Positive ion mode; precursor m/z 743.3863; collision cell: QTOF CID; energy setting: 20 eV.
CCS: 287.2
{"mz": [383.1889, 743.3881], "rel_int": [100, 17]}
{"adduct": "[2M+Na]+", "formula": "C19H28N4OS"}
